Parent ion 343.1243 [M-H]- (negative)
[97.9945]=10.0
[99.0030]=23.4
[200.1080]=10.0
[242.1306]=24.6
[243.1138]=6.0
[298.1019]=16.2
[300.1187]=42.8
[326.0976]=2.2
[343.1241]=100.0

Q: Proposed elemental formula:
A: C17H20N4O2S
Q: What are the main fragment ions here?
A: 300.1187 C16H18N3OS-, 298.1019 C16H16N3OS-, 242.1306 C14H16N3O-, 200.1080 C13H14NO-, 99.0030 C3H3N2S-
Q: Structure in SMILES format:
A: NC(=O)C(c1ccccc1)N1CCCC(C(=O)Nc2nccs2)C1
Q: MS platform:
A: Bruker timsTOF Pro 2
Q: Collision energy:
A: 20/40/60 eV combined
Q: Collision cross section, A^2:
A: 180.3
